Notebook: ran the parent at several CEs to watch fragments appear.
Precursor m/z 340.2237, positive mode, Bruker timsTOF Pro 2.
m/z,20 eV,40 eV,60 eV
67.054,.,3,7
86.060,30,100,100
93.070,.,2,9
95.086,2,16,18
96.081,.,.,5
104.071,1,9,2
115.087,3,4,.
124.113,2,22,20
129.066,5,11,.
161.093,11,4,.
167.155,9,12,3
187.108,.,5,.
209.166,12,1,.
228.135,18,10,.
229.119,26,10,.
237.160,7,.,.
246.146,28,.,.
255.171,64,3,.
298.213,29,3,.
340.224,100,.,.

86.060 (C4H8NO+) becomes the base peak at high energy, while 340.224 (C17H30N3O4+) holds that role at low energy.
Question: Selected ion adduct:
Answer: [M+H]+
Question: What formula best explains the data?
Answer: C17H29N3O4
Question: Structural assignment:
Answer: COC(=O)CCNC(=O)CN1CCN(C(C)=O)C2(CCCCC2)C1
